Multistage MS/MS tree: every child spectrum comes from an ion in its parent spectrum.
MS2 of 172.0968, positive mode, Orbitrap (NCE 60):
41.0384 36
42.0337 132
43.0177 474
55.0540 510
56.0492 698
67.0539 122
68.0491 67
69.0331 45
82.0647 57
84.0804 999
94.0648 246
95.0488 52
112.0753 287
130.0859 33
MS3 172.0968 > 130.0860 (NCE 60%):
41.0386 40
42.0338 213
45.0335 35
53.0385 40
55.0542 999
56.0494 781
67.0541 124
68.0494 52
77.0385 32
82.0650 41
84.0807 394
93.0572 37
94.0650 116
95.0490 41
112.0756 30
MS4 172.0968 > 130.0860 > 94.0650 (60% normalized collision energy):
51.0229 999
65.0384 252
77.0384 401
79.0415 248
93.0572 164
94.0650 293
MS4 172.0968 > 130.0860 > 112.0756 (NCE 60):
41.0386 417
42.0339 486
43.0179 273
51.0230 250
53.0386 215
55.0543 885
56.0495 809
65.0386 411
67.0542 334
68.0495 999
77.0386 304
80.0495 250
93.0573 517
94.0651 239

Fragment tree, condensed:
C8H14NO3+ -(C2H2O)-> C6H12NO2+ -(H4O2)-> C6H8N+
C8H14NO3+ -(C2H2O)-> C6H12NO2+ -(H2O)-> C6H10NO+
Adduct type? [M+H]+. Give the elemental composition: C8H13NO3. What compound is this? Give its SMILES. CC(=O)N1CCC(C(=O)O)CC1.
